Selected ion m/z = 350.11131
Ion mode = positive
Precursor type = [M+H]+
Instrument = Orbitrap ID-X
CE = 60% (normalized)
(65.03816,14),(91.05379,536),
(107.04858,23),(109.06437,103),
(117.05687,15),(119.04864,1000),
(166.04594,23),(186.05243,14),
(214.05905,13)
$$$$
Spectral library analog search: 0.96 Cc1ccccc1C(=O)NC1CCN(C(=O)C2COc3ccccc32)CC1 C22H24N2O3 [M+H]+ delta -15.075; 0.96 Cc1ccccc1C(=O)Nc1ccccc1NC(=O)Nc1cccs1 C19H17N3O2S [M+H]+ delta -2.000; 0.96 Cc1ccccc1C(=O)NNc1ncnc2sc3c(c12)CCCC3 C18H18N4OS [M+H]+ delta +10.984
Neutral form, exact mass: 349.1038
What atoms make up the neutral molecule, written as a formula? C17H14F3N3O2
What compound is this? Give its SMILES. Cc1cccc(C(=O)N2N=C(c3ccncc3)CC2(O)C(F)(F)F)c1
